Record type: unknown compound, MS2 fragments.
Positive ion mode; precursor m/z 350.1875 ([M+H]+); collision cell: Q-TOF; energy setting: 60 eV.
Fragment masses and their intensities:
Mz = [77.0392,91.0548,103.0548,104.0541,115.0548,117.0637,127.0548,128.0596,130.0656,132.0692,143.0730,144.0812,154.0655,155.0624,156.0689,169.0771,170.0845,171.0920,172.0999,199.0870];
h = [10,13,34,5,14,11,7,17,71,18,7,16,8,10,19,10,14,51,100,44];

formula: C21H23N3O2
smiles: Cc1cc(C)n(-c2ccc(C(=O)N3CCCC3c3ccc(C)o3)cc2)n1
